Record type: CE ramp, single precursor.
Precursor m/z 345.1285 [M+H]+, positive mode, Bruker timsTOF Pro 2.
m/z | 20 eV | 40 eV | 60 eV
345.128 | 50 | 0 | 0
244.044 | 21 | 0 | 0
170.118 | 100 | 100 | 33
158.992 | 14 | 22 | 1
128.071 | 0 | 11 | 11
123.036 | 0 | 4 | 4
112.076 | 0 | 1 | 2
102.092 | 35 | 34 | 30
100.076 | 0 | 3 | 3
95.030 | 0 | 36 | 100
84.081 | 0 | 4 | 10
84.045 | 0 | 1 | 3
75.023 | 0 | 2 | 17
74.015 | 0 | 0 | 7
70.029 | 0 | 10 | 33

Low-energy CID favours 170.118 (C9H16NO2+), whereas high-energy CID favours 95.030 (C6H4F+).
FRAGMENTS: 244.044 C10H11FNO3S+, 170.118 C9H16NO2+, 158.992 C6H4FO2S+, 128.071 C6H10NO2+, 102.092 C5H12NO+, 95.030 C6H4F+, 84.081 C5H10N+, 75.023 C6H3+
FORMULA: C15H21FN2O4S
SMILES: CC1CN(C(=O)CCCNS(=O)(=O)c2ccc(F)cc2)CCO1
